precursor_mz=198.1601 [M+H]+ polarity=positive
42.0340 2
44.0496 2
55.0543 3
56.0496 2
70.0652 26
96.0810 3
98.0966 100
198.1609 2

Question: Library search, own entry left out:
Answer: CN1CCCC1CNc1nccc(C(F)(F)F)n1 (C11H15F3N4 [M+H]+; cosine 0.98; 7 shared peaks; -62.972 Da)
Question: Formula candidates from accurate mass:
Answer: C10H19N3O (+0.1 ppm)
Question: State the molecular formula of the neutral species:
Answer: C10H19N3O
Question: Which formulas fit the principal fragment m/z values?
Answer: 98.0966 C6H12N+, 70.0652 C4H8N+
Question: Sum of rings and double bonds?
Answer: 3
Question: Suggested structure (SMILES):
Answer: N1(C)CCCC(N2CCNCC2=O)C1
Question: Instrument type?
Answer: Orbitrap ID-X
Question: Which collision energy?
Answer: NCE 45%
